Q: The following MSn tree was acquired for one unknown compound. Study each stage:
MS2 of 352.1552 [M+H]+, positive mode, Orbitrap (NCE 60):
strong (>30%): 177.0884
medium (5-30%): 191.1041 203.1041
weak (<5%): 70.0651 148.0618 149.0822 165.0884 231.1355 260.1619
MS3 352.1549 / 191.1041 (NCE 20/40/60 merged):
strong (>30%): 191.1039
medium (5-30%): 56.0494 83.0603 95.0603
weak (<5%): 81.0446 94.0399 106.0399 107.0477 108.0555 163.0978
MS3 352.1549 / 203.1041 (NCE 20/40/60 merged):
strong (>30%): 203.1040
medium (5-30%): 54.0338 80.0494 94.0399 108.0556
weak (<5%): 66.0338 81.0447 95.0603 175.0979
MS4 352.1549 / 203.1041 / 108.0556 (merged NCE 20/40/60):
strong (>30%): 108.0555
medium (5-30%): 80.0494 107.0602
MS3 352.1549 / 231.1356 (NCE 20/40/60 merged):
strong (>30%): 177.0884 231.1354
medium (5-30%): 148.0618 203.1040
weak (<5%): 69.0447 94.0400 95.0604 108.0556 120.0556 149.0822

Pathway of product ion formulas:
C14H22N7O2S+, minus C6H11NO2S gives C8H11N6+
C14H22N7O2S+, minus C5H11NO2S gives C9H11N6+, minus C4H5N3 gives C5H6N3+
C14H22N7O2S+, minus C3H7NO2S gives C11H15N6+
Question: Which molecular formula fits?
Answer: C14H21N7O2S
Question: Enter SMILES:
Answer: Cn1c(-c2ccn[nH]2)nnc1N1CCC(N2CCCS2(=O)=O)CC1
